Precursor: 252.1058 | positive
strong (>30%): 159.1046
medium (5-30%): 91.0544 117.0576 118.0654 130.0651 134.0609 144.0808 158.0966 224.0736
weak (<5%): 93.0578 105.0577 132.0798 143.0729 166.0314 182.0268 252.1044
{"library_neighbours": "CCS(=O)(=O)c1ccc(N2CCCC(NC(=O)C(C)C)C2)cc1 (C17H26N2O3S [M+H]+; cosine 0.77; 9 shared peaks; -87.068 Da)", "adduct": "[M+H-H2O]+", "candidate_formulas": "C13H19NO3S (+1.9 ppm), C9H18F2N3O2P (-5.1 ppm), C10H17F2NO5 (+6.0 ppm), C11H16FN5S (-7.3 ppm); 15 CHNOPSFCl formulas within 10 ppm", "formula": "C13H19NO3S", "precursor_ion": "C13H18NO2S+", "fragments": "159.1046 C11H13N+, 158.0966 C11H12N+, 130.0651 C9H8N+, 118.0654 C8H8N+, 117.0576 C8H7N+", "smiles": "CCS(=O)(=O)c1ccc(NC2CCCC2O)cc1", "name": "2-{[4-(ethanesulfonyl)phenyl]amino}cyclopentan-1-ol", "instrument": "Bruker timsTOF Pro 2", "collision_energy": "40 eV", "ccs": "163.8"}
